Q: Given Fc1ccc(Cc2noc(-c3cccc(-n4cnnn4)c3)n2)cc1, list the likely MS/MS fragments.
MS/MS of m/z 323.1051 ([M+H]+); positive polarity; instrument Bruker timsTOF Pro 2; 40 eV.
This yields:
SHORT at m/z 102.035,196.056.
MEDIUM at m/z 145.042,90.035,83.030,130.030,146.056.
TALL at m/z 109.045,117.045.
Collision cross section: 249.1
